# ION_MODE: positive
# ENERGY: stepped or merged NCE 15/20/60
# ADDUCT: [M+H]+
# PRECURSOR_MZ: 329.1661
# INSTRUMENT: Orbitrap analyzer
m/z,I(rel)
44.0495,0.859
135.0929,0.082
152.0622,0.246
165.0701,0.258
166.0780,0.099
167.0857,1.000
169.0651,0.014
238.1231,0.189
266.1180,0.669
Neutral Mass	328.1587
Formula	C19H21FN2O2
Smiles	CC(NC(=O)C(c1ccccc1)c1ccccc1)C(=O)NCCF
